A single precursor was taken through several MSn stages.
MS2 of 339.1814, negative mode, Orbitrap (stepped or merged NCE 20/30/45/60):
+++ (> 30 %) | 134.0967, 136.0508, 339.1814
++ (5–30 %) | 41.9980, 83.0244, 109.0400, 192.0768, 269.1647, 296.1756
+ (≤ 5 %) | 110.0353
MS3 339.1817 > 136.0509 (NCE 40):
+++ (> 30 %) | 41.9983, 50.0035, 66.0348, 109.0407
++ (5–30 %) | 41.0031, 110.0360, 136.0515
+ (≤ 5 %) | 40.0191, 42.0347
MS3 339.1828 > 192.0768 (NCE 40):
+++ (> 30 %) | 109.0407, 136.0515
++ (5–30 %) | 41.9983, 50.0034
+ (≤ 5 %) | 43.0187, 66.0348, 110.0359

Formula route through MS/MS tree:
C19H23N4O2- -(C13H17NO)-> C6H6N3O-
C19H23N4O2- -(C10H13N)-> C9H10N3O2-
adduct	[M-H]-
formula	C19H24N4O2
smiles	CC(C)c1cccc(NC(=O)C2CCCN(c3cn[nH]c(=O)c3)C2)c1
name	1-(6-OXO-1,6-DIHYDROPYRIDAZIN-4-YL)-N-[3-(PROPAN-2-YL)PHENYL]PIPERIDINE-3-CARBOXAMIDE
